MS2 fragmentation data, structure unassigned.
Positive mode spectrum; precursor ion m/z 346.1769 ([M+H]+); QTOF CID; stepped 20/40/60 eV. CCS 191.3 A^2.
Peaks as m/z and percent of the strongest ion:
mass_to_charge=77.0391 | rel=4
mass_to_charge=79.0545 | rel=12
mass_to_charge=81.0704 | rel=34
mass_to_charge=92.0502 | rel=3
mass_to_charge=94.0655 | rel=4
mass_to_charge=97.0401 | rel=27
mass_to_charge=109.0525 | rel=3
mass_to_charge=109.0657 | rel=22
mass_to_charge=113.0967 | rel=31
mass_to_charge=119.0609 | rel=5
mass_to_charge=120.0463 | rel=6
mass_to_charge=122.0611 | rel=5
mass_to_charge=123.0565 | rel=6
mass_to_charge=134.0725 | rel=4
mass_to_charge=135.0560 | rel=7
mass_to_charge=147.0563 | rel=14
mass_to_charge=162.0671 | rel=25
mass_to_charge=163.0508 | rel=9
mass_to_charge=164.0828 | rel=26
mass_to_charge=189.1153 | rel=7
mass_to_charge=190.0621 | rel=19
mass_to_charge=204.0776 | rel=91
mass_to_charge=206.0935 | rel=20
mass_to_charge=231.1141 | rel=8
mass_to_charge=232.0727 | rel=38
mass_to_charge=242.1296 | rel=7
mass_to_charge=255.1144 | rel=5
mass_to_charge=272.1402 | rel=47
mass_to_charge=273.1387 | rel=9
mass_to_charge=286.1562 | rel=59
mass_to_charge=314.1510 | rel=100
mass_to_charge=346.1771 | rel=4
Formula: C18H23N3O4
Name: 1-methoxy-N-{4-[(5-methyl-1,2,4-oxadiazol-3-yl)methoxy]phenyl}cyclohexane-1-carboxamide
Smiles: COC1(C(=O)Nc2ccc(OCc3noc(C)n3)cc2)CCCCC1
